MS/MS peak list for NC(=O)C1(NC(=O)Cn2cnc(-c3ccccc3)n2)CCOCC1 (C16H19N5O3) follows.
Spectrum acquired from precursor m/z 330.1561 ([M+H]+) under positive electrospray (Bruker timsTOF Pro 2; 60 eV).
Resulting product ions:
+++ over 30% at m/z 104.050; 146.072 [C8H8N3+].
++ 5 to 30% at m/z 70.068 [C4H8N+]; 77.040 [C6H5+]; 80.051 [C5H6N+]; 82.066 [C5H8N+]; 131.061; 186.068 [C10H8N3O+].
+ up to 5% at m/z 94.067 [C6H8N+]; 97.077 [C5H9N2+]; 98.061 [C5H8NO+]; 100.078 [C5H10NO+]; 109.042 [C5H5N2O+]; 158.073 [C9H8N3+]; 159.075; 186.085; 198.103; 198.112; 211.097; 255.124.
Collision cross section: 182.1
